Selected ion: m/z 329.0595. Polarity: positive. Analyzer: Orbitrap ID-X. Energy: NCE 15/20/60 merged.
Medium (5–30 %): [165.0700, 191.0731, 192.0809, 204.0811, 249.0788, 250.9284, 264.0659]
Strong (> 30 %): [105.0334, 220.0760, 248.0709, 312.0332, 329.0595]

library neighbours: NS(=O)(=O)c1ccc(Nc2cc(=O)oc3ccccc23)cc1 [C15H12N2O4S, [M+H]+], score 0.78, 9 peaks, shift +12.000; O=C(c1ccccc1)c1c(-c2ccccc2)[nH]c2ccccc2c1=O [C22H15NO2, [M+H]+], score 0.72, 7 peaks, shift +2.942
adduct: [M+H]+
candidate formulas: C9H12N8O2S2 (-0.7 ppm), C15H10FN4O2P (-1.0 ppm), C16H12N2O4S (+1.4 ppm), C9H16ClF3O7 (-4.4 ppm); 55 CHNOPSFCl formulas within 5 ppm
formula: C16H12N2O4S
precursor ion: C16H13N2O4S+
fragments: 248.0709 C16H10NO2+; 220.0760 C15H10NO+; 105.0334 C7H5O+
class: Benzenoids > Naphthalenes > Naphthoquinones
smiles: NS(=O)(=O)c1ccc(NC2=CC(=O)c3ccccc3C2=O)cc1
